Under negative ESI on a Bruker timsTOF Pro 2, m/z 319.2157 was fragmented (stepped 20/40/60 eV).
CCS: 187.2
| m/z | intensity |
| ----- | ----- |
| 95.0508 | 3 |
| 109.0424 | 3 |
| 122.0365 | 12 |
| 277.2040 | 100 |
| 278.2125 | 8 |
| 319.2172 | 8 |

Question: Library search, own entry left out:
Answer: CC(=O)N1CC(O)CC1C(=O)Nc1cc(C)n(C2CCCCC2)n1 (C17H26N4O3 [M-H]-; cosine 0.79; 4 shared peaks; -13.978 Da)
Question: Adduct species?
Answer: [M-H]-
Question: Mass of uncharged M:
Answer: 320.2212
Question: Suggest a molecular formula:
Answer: C17H28N4O2
Question: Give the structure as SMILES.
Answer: c1(NC(=O)C2CCCCN2C(C)=O)cnn(CCC(C)C)c1C
Question: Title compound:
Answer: 1-acetyl-N-[5-methyl-1-(3-methylbutyl)-1H-pyrazol-4-yl]piperidine-2-carboxamide
